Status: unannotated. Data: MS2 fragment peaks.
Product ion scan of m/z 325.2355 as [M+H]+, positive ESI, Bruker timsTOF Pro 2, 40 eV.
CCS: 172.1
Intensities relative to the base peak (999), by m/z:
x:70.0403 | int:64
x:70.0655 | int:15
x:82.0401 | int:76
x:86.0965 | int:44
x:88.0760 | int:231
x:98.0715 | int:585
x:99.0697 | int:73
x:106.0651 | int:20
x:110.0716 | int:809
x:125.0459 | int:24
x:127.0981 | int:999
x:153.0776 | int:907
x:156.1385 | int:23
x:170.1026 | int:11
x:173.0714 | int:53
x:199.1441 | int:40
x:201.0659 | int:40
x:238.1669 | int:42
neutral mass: 324.2274
fragments: 153.0776 C6H9N4O+; 127.0981 C5H11N4+; 110.0716 C5H8N3+
formula: C15H28N6O2
rdbe: 5
smiles: CCn1cnnc1CNC(=O)NCC(C)(CC)N1CCOCC1
